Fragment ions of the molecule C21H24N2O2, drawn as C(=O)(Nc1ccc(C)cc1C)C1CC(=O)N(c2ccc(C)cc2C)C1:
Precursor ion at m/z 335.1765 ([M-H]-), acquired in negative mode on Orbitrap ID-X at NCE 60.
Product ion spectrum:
#m/z;abundance;annotation
41.9983;3;CNO-
53.0030;3;C3HO-
55.0187;3;C3H3O-
120.0820;19;C8H10N-
130.0664;5;C9H8N-
132.0820;3;C9H10N-
146.0613;6;C9H8NO-
156.0820;47;C11H10N-
158.0977;6;C11H12N-
170.0980;2;C12H12N-
172.0771;2;C11H10NO-
174.0927;100;C11H12NO-
184.0771;6;C12H10NO-
202.0878;26;C12H12NO2-
